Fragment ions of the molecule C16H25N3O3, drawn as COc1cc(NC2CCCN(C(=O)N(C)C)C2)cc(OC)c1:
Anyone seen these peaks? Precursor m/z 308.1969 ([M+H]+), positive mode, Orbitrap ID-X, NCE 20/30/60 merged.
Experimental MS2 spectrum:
{67.054, 19} (C5H7+)
{70.065, 3} (C4H8N+)
{72.044, 100} (C3H6NO+)
{82.065, 3} (C5H8N+)
{84.081, 8} (C5H10N+)
{101.071, 9} (C4H9N2O+)
{110.060, 33} (C6H8NO+)
{154.086, 2} (C8H12NO2+)
{155.118, 98} (C8H15N2O+)
{164.071, 3} (C9H10NO2+)
{166.086, 8} (C9H12NO2+)
{176.071, 3} (C10H10NO2+)
{177.078, 3} (C10H11NO2+)
{178.087, 3} (C10H12NO2+)
{190.086, 5} (C11H12NO2+)
{218.118, 12} (C13H16NO2+)
{235.144, 3} (C13H19N2O2+)
{245.128, 7} (C14H17N2O2+)
{263.139, 43} (C14H19N2O3+)
{308.197, 57} (C16H26N3O3+)
